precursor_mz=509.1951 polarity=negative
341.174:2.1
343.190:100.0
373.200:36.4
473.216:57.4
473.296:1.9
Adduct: [M+Cl]-
Formula: C26H34O8
Fragments: 473.216 C26H33O8-
Neutral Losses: ClH (hydrogen chloride) to 473.216
Class: Steroids and steroid derivatives / Pregnane steroids
Groups: carboxylic acid; ester; ketone; alcohol; steroid-type tetracycle
Smiles: CC1CC2C(C(O)CC3(C)C2CCC3(O)C(=O)COC(=O)CCC(=O)O)C2(C)C=CC(=O)C=C12
Name: Methylprednisolone hemisuccinate
Instrument: Orbitrap ID-X
Collision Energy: NCE 15
